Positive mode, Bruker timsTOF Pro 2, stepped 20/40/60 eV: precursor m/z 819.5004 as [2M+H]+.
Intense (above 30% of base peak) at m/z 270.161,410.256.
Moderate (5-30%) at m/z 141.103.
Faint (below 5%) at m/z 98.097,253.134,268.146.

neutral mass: 409.2478
formula: C23H31N5O2
smiles: c1(-c2ccccc2OC)ccnc(C2CCN(C(=O)NC3CCCCNC3)CC2)n1
